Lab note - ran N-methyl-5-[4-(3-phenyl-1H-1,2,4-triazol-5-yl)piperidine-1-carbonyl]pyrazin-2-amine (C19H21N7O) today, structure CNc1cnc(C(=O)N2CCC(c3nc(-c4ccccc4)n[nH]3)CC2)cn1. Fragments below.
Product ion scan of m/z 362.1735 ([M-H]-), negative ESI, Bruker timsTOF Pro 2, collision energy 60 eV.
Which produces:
strong (>30%): 227.1309 [C13H15N4-] 170.0721 [C10H8N3-]
medium (5-30%): 225.1149 [C13H13N4-] 198.1032 [C12H12N3-] 197.0856 196.0887 [C12H10N3-] 183.0802 157.0640
weak (<5%): 210.1038 [C13H12N3-] 158.0721 [C9H8N3-]
CCS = 201.1
